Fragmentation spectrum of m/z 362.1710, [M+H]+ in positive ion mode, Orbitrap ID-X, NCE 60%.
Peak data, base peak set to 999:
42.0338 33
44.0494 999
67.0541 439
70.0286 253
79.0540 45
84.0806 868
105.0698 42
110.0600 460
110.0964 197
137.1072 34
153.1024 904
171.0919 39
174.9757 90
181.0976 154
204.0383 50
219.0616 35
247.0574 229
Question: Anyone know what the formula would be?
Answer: C18H23N3O5
Question: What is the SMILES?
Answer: COc1ccc(NC(=O)C(C)N2C(=O)NC3(CCCC3)C2=O)cc1OC
